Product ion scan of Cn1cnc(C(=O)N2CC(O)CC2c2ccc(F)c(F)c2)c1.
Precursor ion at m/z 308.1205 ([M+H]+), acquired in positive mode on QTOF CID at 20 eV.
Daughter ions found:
**w, ≤ 5 %** 127.0512,150.0672
**m, 5–30 %** 272.1006,273.0877,308.1214
**s, > 30 %** 109.0404,168.0777,290.1108
Collision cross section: 167.3
